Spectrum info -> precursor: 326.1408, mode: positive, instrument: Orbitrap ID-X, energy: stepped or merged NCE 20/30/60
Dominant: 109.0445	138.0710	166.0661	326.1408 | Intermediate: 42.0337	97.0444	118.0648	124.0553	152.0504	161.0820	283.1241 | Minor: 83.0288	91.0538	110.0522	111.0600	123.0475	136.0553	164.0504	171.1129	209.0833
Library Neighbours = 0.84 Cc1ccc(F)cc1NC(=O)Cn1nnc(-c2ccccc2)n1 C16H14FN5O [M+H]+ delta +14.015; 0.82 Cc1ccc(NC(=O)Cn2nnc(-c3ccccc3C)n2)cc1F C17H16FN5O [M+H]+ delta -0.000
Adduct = [M+H]+
Formula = C17H16FN5O
Fragments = 166.0661 C9H9FNO+, 161.0820 C8H9N4+, 152.0504 C8H7FNO+, 138.0710 C8H9FN+, 124.0553 C7H7FN+, 118.0648 C8H8N+, 109.0445 C7H6F+, 42.0337 C2H4N+
Diagnostic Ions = 109.0445 = fluorobenzyl
Rdbe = 12
Smiles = Cc1ccc(-c2nnn(CC(=O)N(C)c3ccc(F)cc3)n2)cc1
